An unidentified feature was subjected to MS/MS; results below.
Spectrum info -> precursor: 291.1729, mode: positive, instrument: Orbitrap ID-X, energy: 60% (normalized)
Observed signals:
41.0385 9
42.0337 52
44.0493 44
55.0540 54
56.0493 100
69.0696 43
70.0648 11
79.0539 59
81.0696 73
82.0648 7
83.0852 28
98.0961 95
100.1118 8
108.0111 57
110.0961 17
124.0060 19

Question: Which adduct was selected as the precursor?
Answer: [M+H]+
Question: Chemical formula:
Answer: C13H26N2O3S
Question: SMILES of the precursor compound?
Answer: C1CCC(O)(CN(C)S(=O)(=O)N2CCC(C)CC2)C1
